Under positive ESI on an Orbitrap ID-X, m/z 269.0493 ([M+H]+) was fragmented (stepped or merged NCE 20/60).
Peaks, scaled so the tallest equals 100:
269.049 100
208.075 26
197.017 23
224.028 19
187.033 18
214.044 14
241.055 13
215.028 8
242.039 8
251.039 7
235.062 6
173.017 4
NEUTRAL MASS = 268.0419
PRECURSOR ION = C13H9N4OS+
FRAGMENTS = 251.039 C13H7N4S+, 241.055 C12H9N4S+, 224.028 C12H6N3S+
FORMULA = C13H8N4OS
CLASS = Organoheterocyclic compounds > Benzothiazoles
SMILES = c12ccc3ncsc3c1C(=Cc1cnc[nH]1)C(=O)N2
